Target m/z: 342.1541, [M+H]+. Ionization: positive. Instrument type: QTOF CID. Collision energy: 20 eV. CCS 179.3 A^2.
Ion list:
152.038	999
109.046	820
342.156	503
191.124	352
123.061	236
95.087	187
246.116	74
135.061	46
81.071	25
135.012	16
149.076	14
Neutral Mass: 341.1461
Diagnostic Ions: 109.046 = fluorobenzyl
Formula: C17H24FNO3S
Rdbe: 6
Smiles: CCS(=O)(=O)CC(=O)NCC1(c2ccc(F)cc2)CCCCC1
Name: 2-(ethanesulfonyl)-N-{[1-(4-fluorophenyl)cyclohexyl]methyl}acetamide
